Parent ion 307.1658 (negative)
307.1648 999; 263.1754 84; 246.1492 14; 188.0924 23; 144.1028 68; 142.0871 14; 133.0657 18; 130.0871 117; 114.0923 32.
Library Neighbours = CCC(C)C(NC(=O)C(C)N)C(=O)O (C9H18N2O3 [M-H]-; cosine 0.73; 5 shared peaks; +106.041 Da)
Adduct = [M-H]-
Neutral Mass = 308.1736
Candidate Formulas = C11H25ClN6O2 (+1.1 ppm), C16H24N2O4 (-1.7 ppm), C15H27F2O2P (+4.6 ppm); 10 CHNOPSFCl formulas within 5 ppm
Formula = C16H24N2O4
Precursor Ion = C16H23N2O4-
Neutral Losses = CO2 (carbon dioxide) to 263.1754
Smiles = CC(C)CC(NC(=O)C(O)C(N)Cc1ccccc1)C(=O)O
Name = Bestatin
Instrument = Orbitrap ID-X
Collision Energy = 20% (normalized)
